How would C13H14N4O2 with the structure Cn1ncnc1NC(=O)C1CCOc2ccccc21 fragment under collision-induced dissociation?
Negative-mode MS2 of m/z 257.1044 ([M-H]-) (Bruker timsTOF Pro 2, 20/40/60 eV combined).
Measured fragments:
82.0282(6) "C4H4NO-"|97.0516(80) "C3H5N4-"|131.0507(5) "C9H7O-"|
133.0657(38) "C9H9O-"|159.0451(21) "C10H7O2-"|257.1040(100) "C13H13N4O2-"
CCS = 158.8
